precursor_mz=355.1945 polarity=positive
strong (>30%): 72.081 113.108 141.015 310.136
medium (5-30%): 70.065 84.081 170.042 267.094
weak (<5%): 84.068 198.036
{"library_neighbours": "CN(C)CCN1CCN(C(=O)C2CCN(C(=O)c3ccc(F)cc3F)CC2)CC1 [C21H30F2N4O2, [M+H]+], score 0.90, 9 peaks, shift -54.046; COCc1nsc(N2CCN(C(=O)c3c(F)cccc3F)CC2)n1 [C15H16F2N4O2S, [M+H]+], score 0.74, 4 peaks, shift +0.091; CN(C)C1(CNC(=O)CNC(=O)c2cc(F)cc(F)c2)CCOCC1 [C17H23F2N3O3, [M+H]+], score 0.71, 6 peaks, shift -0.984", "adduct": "[M+H]+", "candidate_formulas": "C12H30N6O2S2 (+0.2 ppm), C17H24F2N4O2 (+1.4 ppm), C19H27FO5 (+8.4 ppm); 46 CHNOPSFCl formulas within 10 ppm", "formula": "C17H24F2N4O2", "rdbe": "7", "smiles": "CN(C)CCN1CCN(C(=O)CNC(=O)c2ccc(F)cc2F)CC1", "instrument": "Bruker timsTOF Pro 2", "collision_energy": "40 eV", "ccs": "174.9"}
